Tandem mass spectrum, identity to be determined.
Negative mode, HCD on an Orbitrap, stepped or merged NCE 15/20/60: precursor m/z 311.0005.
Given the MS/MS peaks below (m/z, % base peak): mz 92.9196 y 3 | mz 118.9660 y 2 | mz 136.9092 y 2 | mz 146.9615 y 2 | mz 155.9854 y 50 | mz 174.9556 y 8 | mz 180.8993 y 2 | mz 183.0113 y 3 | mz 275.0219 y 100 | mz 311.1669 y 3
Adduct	[M+Cl]-
Formula	C13H9ClN2O3
Smiles	O=C(Nc1ccccc1)c1cc([N+](=O)[O-])ccc1Cl
Name	2-Chloro-5-nitro-N-phenylbenzamide
